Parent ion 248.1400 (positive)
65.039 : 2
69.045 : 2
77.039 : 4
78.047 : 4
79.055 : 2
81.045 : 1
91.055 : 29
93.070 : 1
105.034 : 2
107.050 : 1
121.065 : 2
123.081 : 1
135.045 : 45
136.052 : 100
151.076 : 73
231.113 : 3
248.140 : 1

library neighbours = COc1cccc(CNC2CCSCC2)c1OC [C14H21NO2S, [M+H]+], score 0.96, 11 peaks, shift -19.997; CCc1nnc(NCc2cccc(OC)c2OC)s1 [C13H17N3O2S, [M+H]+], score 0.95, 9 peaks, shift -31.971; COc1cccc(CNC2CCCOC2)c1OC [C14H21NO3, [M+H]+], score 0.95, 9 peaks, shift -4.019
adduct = [M+H]+
formula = C13H17N3O2
groups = methoxy, secondary amine, benzene ring, imidazole
smiles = COc1cccc(CNCc2ncc[nH]2)c1OC
instrument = Bruker timsTOF Pro 2
collision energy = stepped 20/40/60 eV
ccs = 220.0
